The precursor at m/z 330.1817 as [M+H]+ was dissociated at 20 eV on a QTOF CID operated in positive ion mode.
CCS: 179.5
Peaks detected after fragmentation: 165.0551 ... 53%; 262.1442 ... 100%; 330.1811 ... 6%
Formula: C18H23N3O3
Smiles: COc1ccc(C(=O)N2CCCCC2Cn2cccn2)cc1OC
